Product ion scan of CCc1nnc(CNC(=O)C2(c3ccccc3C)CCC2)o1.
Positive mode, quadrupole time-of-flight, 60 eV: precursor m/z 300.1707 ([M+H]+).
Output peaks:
Product m/z	rel_int	Annotation
91.0547	52	C7H7+
105.0705	34	C8H9+
115.0551	100	C9H7+
117.0707	82	C9H9+
128.0625	6	C10H8+
129.0707	12	C10H9+
130.0783	16	C10H10+
145.1023	6	C11H13+
